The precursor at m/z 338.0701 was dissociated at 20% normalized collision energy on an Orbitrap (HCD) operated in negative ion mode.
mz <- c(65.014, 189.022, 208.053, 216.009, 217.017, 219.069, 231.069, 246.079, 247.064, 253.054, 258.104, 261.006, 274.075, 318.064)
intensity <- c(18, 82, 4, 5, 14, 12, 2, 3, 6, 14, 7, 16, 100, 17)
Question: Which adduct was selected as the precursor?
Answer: [M-H]-
Question: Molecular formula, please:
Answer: C15H15ClFN3O3
Question: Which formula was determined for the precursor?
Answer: C15H14ClFN3O3-
Question: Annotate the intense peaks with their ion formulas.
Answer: 318.064 C15H13ClN3O3-; 274.075 C14H13ClN3O-; 261.006 C12H6ClN2O3-; 258.104 C14H13FN3O-; 65.014 C3HN2-
Question: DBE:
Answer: 9
Question: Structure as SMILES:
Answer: O=C(c1cc(C(=O)O)[nH]n1)N(CCC)Cc1c(F)cccc1Cl
